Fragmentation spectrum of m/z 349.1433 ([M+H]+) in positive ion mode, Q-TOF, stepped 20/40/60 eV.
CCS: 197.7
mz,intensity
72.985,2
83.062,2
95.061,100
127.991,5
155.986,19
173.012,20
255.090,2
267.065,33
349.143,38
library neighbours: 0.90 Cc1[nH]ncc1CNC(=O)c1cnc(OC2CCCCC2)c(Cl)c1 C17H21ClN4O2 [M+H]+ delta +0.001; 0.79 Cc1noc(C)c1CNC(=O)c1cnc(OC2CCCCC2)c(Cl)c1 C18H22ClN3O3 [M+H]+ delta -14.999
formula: C17H21ClN4O2
fragments: 267.065 C11H12ClN4O2+; 173.012 C6H6ClN2O2+; 95.061 C5H7N2+
smiles: Cc1[nH]cnc1CNC(=O)c1cnc(OC2CCCCC2)c(Cl)c1
